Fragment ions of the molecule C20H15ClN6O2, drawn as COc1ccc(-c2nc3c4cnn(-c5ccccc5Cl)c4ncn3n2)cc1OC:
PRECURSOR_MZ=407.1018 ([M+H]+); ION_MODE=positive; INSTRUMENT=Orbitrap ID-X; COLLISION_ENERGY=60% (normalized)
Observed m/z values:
391.0705 / 100% <C19H12ClN6O2+>, 152.0701 / 44%, 363.0755 / 34% <C18H12ClN6O+>, 210.0775 / 23%, 271.0491 / 21% <C12H8ClN6+>, 179.0812 / 18%, 163.0497 / 15%, 229.0276 / 12%
